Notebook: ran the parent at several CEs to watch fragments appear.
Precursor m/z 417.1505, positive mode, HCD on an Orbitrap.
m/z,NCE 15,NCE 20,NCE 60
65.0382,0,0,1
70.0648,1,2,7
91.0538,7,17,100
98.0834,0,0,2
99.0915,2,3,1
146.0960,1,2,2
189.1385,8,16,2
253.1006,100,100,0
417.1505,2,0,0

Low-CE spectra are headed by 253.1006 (C12H17N2O2S+); high-CE spectra are headed by 91.0538 (C7H7+).
{"adduct": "[M+H]+", "formula": "C19H21FN6O2S", "smiles": "O=S(=O)(Cc1ccccc1)N1CCN(Cc2nnnn2-c2cccc(F)c2)CC1"}
